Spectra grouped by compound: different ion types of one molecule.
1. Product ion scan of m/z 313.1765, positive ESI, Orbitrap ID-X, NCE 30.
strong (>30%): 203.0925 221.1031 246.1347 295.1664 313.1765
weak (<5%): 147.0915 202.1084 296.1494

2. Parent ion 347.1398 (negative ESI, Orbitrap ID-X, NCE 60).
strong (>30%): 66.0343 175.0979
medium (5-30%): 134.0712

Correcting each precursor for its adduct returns 312.1692 from 313.1765 as [M+H]+, 312.1704 from 347.1398 as [M+Cl]-.
1. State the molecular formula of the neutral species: C16H20N6O
2. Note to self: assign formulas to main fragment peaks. from the [M+Cl]- precursor, 66.0343 C4H4N-
3. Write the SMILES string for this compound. Cc1nn(C)c(C)c1-c1cc(C(=O)NCCn2cccc2)[nH]n1
